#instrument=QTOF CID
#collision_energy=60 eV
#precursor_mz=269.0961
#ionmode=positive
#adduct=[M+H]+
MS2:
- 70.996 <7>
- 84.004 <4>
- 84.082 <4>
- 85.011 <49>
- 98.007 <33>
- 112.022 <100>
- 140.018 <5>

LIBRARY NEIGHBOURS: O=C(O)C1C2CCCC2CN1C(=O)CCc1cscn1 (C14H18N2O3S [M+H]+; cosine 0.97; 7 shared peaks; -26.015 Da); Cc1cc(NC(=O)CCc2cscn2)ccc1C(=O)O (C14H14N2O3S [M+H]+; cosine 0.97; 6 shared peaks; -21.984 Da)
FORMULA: C12H16N2O3S
PRECURSOR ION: C12H17N2O3S+
GROUPS: carboxylic acid; amide; piperidine; thiazole
SMILES: O=C(O)C1CCCN(C(=O)CCc2cscn2)C1
